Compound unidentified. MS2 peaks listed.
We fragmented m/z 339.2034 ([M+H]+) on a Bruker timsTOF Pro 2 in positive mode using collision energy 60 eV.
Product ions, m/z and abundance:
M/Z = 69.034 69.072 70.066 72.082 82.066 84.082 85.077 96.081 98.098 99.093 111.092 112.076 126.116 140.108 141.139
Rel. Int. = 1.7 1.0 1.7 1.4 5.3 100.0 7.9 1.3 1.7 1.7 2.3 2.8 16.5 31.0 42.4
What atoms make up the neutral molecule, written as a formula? C16H26N4O4. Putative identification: 1-ethyl-4-{[5-(3-methoxyoxolan-3-yl)-1,3,4-oxadiazol-2-yl]methyl}-3,3-dimethylpiperazin-2-one. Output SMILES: CCN1CCN(Cc2nnc(C3(OC)CCOC3)o2)C(C)(C)C1=O.
